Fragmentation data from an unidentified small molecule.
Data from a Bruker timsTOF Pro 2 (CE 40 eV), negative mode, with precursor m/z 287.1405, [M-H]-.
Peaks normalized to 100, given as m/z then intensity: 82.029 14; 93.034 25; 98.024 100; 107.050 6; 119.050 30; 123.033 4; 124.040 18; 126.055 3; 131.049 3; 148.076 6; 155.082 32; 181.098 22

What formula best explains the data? C16H20N2O3. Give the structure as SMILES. CCN1CC(C(=O)NC2COc3ccccc3C2)CC1=O. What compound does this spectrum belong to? N-(3,4-dihydro-2H-1-benzopyran-3-yl)-1-ethyl-5-oxopyrrolidine-3-carboxamide.
